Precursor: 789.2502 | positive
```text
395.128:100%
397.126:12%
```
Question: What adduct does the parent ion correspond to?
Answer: [2M+H]+
Question: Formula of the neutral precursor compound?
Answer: C19H18N6O2S
Question: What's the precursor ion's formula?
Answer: C38H37N12O4S2+
Question: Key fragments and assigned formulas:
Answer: 395.128 C19H19N6O2S+
Question: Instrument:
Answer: Bruker timsTOF Pro 2
Question: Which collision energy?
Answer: stepped 20/40/60 eV
Question: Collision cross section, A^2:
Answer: 257.1
